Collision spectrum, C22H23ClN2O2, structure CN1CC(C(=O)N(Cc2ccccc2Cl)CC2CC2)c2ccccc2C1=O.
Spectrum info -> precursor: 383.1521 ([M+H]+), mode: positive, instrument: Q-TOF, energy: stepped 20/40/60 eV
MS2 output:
dominant (30-100%)	340.110
intermediate (5-30%)	125.016 / 286.063 / 329.105 / 383.155
minor (0-5%)	174.056 / 179.064 / 215.095
Ion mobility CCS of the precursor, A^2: 272.9
